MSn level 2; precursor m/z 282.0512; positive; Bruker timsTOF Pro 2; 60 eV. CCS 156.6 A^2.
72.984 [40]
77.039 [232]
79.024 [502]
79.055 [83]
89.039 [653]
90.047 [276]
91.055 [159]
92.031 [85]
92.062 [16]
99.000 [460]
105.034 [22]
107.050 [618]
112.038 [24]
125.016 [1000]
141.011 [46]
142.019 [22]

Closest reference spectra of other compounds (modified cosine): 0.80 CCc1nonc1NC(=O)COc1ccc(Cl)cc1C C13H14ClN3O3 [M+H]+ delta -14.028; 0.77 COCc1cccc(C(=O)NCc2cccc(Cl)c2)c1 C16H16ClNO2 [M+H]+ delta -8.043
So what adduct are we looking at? [M+H]+
Which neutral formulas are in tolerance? C12H9F2N3OS (+1.7 ppm), C11H11ClF3NO2 (+3.1 ppm), C10H11F3NO3P (+3.8 ppm), C13H10F2NO2P (+7.8 ppm), C7H12FN5O2S2 (+8.1 ppm); 39 CHNOPSFCl formulas within 10 ppm
Which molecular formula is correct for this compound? C11H11ClF3NO2
Parent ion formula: C11H12ClF3NO2+
Rings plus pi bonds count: 5
Key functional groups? amide, benzene ring, trifluoromethyl, aryl chloride
Q: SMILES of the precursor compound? Cc1cccc(Cl)c1OCC(=O)NCC(F)(F)F
Compound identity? 2-(2-chloro-6-methylphenoxy)-N-(2,2,2-trifluoroethyl)acetamide
